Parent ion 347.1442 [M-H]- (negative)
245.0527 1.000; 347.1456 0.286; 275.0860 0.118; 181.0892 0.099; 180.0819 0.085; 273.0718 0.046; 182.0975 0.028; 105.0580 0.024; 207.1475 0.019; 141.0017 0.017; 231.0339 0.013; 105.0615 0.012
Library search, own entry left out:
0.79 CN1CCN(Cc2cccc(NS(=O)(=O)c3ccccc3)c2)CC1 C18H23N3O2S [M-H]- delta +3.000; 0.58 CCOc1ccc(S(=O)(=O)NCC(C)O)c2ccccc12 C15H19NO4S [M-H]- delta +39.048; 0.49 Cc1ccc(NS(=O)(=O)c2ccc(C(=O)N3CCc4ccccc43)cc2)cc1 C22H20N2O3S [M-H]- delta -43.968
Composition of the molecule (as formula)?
C18H24N2O3S
Which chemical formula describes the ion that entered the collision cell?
C18H23N2O3S-
Peak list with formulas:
275.0860 C14H15N2O2S-; 273.0718 C14H13N2O2S-; 245.0527 C13H11NO2S-
How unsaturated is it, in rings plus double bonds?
8
Annotated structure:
CCC(O)CN(C)Cc1cccc(NS(=O)(=O)c2ccccc2)c1
MS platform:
Bruker timsTOF Pro 2
Collision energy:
40 eV
Collision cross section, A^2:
184.0
